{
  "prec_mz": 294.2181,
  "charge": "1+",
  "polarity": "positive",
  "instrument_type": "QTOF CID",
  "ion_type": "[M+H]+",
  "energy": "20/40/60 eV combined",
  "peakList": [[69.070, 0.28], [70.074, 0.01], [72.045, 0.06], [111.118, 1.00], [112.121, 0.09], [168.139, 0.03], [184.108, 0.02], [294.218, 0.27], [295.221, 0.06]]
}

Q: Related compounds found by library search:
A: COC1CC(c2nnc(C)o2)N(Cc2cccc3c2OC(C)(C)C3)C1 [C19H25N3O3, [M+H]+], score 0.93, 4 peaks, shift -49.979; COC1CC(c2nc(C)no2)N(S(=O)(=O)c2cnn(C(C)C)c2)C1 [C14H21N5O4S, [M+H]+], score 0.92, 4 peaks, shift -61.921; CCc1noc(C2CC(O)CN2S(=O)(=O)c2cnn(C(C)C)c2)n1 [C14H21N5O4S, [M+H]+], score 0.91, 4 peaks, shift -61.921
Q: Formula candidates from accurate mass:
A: C16H27N3O2 (+1.7 ppm), C14H32NO3P (-3.9 ppm), C15H32ClNO2 (-4.5 ppm); 8 CHNOPSFCl formulas within 10 ppm
Q: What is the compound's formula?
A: C16H27N3O2
Q: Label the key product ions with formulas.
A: 111.118 C8H15+, 69.070 C5H9+
Q: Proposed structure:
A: CCc1noc(C)c1NC(=O)N(C)C(C)C1CCCCC1
Q: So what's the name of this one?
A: 1-(1-cyclohexylethyl)-3-(3-ethyl-5-methyl-1,2-oxazol-4-yl)-1-methylurea
